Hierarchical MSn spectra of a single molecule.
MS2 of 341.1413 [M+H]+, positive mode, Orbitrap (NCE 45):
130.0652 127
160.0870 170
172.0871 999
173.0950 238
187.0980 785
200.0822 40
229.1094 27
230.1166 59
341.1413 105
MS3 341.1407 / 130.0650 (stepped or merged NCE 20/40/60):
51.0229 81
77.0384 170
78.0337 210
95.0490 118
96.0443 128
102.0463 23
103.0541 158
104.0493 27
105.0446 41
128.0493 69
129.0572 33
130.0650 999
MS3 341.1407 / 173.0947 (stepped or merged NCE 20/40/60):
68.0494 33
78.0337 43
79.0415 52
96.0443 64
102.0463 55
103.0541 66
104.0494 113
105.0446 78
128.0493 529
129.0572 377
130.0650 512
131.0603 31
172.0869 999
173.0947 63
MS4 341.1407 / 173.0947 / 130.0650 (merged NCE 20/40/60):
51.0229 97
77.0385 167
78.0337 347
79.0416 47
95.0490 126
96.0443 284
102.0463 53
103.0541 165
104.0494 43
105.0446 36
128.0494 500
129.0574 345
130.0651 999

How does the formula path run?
C18H18FN4O2+, minus C9H10FN3O2 gives C9H8N+
C18H18FN4O2+, minus C8H7FNO2 gives C10H11N3+, minus CH3N2 gives C9H8N+
{"formula": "C18H17FN4O2", "smiles": "Cn1nc(-c2ccccn2)cc1CNC(=O)COc1ccccc1F"}
